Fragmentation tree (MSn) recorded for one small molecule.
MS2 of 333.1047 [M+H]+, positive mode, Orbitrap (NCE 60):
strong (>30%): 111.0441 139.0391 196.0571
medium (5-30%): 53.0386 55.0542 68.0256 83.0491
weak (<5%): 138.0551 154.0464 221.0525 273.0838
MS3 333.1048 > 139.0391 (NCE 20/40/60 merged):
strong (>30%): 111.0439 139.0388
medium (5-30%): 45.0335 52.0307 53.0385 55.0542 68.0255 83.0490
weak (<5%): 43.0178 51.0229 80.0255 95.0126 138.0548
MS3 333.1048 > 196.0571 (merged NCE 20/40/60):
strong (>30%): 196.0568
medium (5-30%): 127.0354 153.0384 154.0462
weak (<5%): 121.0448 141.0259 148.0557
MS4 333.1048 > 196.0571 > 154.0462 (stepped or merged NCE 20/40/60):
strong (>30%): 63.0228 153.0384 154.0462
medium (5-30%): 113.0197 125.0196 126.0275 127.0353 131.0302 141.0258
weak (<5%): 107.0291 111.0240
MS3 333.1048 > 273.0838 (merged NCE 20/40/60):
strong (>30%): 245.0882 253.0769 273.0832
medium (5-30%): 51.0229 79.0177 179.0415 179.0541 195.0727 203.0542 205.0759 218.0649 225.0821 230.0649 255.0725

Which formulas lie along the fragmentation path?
C17H15F2N2O3+ -(C10H8F2N2)-> C7H7O3+
C17H15F2N2O3+ -(C2H4O2)-> C15H11F2N2O+
{"formula": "C17H14F2N2O3", "class": "Haloquinolines", "smiles": "c1c(C)nc2c(F)cc(F)cc2c1NC(=O)c1ccc(COC)o1"}
